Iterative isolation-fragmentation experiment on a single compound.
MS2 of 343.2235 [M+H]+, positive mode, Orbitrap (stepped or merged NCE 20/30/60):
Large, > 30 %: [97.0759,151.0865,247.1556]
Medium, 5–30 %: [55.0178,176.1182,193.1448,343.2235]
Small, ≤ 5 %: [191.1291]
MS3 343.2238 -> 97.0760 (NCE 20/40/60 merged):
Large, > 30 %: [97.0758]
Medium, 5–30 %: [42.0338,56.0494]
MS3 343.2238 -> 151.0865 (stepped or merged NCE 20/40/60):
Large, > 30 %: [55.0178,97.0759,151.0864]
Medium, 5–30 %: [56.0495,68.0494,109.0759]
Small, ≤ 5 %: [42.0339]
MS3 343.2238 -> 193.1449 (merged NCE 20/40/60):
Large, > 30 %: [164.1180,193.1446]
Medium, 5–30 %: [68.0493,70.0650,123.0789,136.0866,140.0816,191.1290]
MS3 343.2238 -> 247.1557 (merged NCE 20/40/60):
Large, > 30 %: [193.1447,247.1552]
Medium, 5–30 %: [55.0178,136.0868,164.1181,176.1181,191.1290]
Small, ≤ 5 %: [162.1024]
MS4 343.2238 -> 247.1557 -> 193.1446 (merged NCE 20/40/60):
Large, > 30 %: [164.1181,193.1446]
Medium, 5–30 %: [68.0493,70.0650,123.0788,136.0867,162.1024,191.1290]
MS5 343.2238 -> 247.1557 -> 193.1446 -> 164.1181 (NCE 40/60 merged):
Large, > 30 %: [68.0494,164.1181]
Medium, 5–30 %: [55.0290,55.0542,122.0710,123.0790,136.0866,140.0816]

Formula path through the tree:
C18H27N6O+ -(C13H18N4O)-> C5H9N2+
C18H27N6O+ -(C10H16N4)-> C8H11N2O+
C18H27N6O+ -(C8H10N2O)-> C10H17N4+
C18H27N6O+ -(C5H8N2)-> C13H19N4O+ -(C3H2O)-> C10H17N4+ -(CH3N)-> C9H14N3+
Question: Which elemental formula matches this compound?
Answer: C18H26N6O
Question: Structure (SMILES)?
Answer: Cc1cc(C)n(CCC(=O)N2CCCC(c3n[nH]c(C4CC4)n3)C2)n1
Question: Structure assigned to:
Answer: 1-[3-(5-CYCLOPROPYL-4H-1,2,4-TRIAZOL-3-YL)PIPERIDIN-1-YL]-3-(3,5-DIMETHYL-1H-PYRAZOL-1-YL)PROPAN-1-ONE
